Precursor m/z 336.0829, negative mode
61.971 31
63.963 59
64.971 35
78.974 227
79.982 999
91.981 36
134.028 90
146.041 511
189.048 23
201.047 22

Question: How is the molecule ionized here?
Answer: [M-H]-
Question: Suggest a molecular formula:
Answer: C15H16FN3O3S
Question: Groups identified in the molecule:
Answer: amide, sulfonamide, benzene ring, pyridine, pyrrolidine, aryl fluoride
Question: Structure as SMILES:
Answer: NS(=O)(=O)CC1CCN(C(=O)c2ccc(F)c3ccncc23)C1
Question: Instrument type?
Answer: Bruker timsTOF Pro 2
Question: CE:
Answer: 40 eV
Question: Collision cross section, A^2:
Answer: 176.6
